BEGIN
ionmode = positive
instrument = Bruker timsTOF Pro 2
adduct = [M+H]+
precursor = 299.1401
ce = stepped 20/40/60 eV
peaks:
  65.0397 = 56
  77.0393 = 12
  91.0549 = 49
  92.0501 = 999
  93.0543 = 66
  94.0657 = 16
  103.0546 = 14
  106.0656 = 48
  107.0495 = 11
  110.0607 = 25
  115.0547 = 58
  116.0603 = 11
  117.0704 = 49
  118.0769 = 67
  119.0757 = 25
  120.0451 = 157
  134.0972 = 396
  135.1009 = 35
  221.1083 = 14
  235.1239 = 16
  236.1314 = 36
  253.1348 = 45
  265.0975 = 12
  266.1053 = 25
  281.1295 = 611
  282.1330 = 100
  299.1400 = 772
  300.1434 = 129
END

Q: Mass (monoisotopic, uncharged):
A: 298.1317
Q: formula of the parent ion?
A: C17H19N2O3+
Q: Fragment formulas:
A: 281.1295 C17H17N2O2+; 134.0972 C9H12N+; 92.0501 C6H6N+
Q: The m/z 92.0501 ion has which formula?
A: C6H6N+
Q: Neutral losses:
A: H2O (water) to 281.1295
Q: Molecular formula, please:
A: C17H18N2O3
Q: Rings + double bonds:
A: 10
Q: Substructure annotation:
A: carboxylic acid; amide; benzene ring; pyridine
Q: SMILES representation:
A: Cc1cccc(C(=O)Nc2ccc(C(C)(C)C(=O)O)cc2)n1
Q: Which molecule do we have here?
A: 2-methyl-2-[4-(6-methylpyridine-2-amido)phenyl]propanoic acid
